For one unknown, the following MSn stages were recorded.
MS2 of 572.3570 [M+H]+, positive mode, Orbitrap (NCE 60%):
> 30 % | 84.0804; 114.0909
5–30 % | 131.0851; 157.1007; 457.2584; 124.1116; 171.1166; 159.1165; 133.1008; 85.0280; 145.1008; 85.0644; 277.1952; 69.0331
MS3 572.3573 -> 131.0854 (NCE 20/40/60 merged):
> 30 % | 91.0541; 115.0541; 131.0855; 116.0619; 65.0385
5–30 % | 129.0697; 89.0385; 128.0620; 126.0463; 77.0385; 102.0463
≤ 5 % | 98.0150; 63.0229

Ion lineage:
C33H50NO7+ -(C23H39NO7)-> C10H11+
Molecular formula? C33H49NO7. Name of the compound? Veratrosine. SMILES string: Cc1c(C(C)C2NCC(C)CC2O)ccc2c1CC1C2CC=C2CC(OC3OC(CO)C(O)C(O)C3O)CCC21C. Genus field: Veratrum.
